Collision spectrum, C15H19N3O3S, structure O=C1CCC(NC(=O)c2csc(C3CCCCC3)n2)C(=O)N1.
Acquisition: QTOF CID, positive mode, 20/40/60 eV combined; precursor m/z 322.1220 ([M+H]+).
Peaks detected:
322.122 <22>; 211.091 <32>; 196.061 <5>; 194.064 <100>; 166.069 <3>; 125.043 <5>; 91.055 <6>; 83.990 <3>
CCS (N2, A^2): 181.8
